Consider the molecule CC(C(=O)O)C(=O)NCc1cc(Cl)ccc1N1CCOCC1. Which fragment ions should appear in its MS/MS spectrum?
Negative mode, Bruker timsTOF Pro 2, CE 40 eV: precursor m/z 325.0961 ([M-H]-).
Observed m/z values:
# >30%
156.022, 212.048
# 5-30%
72.045, 98.060, 126.996, 152.026, 164.027
# <5%
140.027, 158.062, 169.041, 181.055
Ion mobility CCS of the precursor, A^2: 187.3
